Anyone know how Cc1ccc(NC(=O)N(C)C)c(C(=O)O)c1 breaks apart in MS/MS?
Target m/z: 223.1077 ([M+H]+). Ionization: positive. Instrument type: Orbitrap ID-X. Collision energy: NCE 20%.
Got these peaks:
46.0651 7 C2H8N+
72.0442 72 C3H6NO+
134.0600 100 C8H8NO+
160.0392 15 C9H6NO2+
205.0972 24 C11H13N2O2+
